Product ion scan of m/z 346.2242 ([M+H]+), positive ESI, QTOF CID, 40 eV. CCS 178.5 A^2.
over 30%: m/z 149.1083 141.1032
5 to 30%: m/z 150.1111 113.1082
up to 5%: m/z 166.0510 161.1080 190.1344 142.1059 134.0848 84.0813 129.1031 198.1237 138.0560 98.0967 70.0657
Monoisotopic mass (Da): 345.2165. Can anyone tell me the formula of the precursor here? C18H28N5O2+. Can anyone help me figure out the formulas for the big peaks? 190.1344 C11H16N3+, 161.1080 C10H13N2+, 149.1083 C9H13N2+, 141.1032 C7H13N2O+, 134.0848 C8H10N2+, 113.1082 C6H13N2+. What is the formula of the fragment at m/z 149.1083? C9H13N2+. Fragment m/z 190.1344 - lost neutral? C7H12N2O2. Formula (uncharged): C18H27N5O2. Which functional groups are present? amide, lactam, tertiary amine, imidazole. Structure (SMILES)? Cn1c(C2CC2)nc2c1CCN(CC(=O)NC1CCCCNC1=O)C2.
